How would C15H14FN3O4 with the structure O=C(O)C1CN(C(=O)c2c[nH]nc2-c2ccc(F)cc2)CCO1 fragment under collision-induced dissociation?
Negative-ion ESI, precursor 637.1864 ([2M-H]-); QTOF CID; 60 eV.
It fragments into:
TALL at m/z 130.051 [C5H8NO3-], 230.073, 318.089 [C15H13FN3O4-].
MEDIUM at m/z 200.063 [C11H7FN3-].
SHORT at m/z 161.051 [C9H6FN2-], 186.047 [C10H5FN3-], 205.041.
